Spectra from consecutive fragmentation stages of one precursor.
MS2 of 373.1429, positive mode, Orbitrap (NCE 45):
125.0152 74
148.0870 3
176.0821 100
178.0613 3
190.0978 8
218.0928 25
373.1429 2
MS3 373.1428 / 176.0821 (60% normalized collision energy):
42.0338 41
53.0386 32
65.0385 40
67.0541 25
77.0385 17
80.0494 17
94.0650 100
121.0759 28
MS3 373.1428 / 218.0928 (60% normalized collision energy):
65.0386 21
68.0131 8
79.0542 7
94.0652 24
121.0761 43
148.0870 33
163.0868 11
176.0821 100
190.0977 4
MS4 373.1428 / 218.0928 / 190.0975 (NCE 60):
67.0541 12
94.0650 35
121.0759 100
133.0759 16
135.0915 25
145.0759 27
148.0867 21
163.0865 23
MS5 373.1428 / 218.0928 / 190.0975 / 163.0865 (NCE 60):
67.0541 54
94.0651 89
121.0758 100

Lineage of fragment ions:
C19H22ClN4O2+, minus C10H12ClNO gives C9H10N3O+
C19H22ClN4O2+, minus C8H10ClN gives C11H12N3O2+, minus CO gives C10H12N3O+, minus CHN gives C9H11N2O+
adduct	[M+H]+
formula	C19H21ClN4O2
smiles	Cc1nc2cc(=O)[nH]n2c(C)c1CCC(=O)N(C)Cc1ccc(Cl)cc1
